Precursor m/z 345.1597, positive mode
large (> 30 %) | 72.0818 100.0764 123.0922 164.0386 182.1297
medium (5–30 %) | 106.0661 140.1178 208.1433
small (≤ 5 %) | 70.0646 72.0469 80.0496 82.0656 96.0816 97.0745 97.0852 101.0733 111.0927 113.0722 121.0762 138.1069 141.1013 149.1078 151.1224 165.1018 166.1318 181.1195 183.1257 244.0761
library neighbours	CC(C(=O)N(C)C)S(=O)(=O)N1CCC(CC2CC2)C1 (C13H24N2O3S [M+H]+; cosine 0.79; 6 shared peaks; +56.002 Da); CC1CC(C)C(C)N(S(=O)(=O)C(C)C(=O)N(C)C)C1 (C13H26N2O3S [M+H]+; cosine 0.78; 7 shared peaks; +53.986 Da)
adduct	[M+H]+
formula	C14H24N4O4S
fragments	182.1297 C9H16N3O+; 164.0386 C5H10NO3S+; 123.0922 C7H11N2+; 100.0764 C5H10NO+; 72.0818 C4H10N+
smiles	Cc1nc(CC2CCCN(S(=O)(=O)C(C)C(=O)N(C)C)C2)no1
instrument	Bruker timsTOF Pro 2
collision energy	40 eV
ccs	170.1
